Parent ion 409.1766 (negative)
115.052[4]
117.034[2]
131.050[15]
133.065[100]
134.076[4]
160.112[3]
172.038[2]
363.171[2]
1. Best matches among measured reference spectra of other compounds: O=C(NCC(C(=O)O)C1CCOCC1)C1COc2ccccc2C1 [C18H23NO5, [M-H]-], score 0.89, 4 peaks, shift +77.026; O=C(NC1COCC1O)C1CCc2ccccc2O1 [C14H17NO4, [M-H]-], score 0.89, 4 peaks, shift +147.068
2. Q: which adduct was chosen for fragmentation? [M+HCOO]-
3. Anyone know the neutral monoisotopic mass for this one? 364.1787
4. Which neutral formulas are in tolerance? C22H24N2O3 (-0.8 ppm), C14H28N4O5S (+1.0 ppm), C16H25N6O2P (+2.0 ppm), C15H24N8OS (-2.7 ppm); 60 CHNOPSFCl formulas within 10 ppm
5. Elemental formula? C22H24N2O3
6. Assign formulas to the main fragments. 160.112 C11H14N-, 133.065 C9H9O-, 131.050 C9H7O-, 115.052 C4H7N2O2-
7. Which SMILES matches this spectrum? O=C(NCc1coc2ccccc12)N1CCOC(CCc2ccccc2)C1
8. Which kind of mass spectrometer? Bruker timsTOF Pro 2
9. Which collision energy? 40 eV
10. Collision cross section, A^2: 201.6
